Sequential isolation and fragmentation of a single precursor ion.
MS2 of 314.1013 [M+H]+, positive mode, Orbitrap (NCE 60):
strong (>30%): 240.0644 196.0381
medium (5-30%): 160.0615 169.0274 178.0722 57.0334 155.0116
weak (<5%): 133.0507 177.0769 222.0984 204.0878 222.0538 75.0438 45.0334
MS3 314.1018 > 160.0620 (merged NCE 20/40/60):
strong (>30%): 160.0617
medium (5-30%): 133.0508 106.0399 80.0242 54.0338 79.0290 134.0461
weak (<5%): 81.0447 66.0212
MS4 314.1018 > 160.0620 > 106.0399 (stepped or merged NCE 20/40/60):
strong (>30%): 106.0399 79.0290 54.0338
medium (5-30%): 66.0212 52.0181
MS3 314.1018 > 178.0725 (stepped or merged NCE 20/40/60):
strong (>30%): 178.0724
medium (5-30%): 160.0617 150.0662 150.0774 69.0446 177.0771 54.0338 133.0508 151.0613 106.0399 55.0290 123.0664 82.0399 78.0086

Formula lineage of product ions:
C12H17ClN5O3+ -(C5H11ClO3)-> C7H6N5+ -(C2H2N2)-> C5H4N3+
C12H17ClN5O3+ -(C5H9ClO2)-> C7H8N5O+
formula	C12H16ClN5O3
smiles	OCC(O)Cn1cnc(Cl)c2nc(N3CCOCC3)nc1-2
